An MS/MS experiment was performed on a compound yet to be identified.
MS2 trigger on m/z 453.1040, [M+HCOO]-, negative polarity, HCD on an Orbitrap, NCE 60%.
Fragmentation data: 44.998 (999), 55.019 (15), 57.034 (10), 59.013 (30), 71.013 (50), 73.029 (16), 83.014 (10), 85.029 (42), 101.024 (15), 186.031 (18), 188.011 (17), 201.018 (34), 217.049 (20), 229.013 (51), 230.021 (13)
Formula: C19H20O10
Name: Khelloside
Smiles: COc1c2ccoc2cc2oc(COC3OC(CO)C(O)C(O)C3O)cc(=O)c12
Main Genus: Ammi
